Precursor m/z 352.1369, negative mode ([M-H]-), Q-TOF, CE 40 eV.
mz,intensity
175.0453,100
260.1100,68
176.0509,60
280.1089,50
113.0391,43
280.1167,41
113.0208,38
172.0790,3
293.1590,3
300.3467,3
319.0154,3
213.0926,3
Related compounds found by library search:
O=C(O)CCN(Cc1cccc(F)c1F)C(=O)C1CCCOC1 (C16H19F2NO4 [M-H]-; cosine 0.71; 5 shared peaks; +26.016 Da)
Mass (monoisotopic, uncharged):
353.1439
Candidate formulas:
C18H21F2NO4 (+0.9 ppm), C15H22F3NO5 (-2.4 ppm), C13H22ClF2N5O2 (+3.3 ppm), C24H19NO2 (+7.4 ppm); 59 CHNOPSFCl formulas within 10 ppm
What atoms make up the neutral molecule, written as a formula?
C18H21F2NO4
Give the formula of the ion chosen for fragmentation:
C18H20F2NO4-
Structure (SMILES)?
O=C(O)CCN(CC1CCCO1)C(=O)C1CC1c1cccc(F)c1F
